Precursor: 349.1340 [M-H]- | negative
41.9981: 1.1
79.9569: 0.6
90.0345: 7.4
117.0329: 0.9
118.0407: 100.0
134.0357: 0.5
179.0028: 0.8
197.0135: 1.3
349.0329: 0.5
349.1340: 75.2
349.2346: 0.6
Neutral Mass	350.1413
Formula	C16H22N4O3S
Rdbe	8
Smiles	CC1(C)CCCCC1CC(=O)NS(=O)(=O)c1ccc2n[nH]nc2c1
Instrument	Orbitrap ID-X
Collision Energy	stepped or merged NCE 20/45/60
